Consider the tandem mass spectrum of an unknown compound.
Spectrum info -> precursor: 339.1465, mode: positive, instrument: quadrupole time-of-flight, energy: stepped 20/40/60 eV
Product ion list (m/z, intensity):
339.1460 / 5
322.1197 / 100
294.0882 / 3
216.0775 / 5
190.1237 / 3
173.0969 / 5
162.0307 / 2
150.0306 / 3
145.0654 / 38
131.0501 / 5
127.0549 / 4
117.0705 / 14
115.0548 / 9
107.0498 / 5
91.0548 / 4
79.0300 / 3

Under [M+H]+, neutral M equals 339.1465 - 1.0073 = 338.1392 Da.
Only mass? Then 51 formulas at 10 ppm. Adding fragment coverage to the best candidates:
C15H19FN4O4 +0.6 ppm, 100%
C18H18N4O3 +3.9 ppm, 100%
C13H19ClN8O +6.5 ppm, 100%
C12H19N8O2P +7.0 ppm, 100%
Rather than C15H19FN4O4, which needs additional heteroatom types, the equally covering C18H18N4O3 is selected (+3.9 ppm, RDBE 12).
How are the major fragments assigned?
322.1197 C18H16N3O3+, loss of ammonia (H3N)
216.0775 C11H10N3O2+, loss of C7H9NO
173.0969 C12H13O+, loss of C6H6N4O2
145.0654 C10H9O+, loss of C8H10N4O2
131.0501 C9H7O+, loss of C9H12N4O2
117.0705 C9H9+, loss of C9H10N4O3
115.0548 C9H7+, loss of C9H12N4O3
107.0498 C7H7O+, loss of C11H12N4O2
91.0548 C7H7+, loss of C11H12N4O3; benzyl/tropylium
Best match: NC(=O)c1nccnc1C(=O)N1CCC2(CCc3ccccc3O2)C1 [C18H18N4O3]
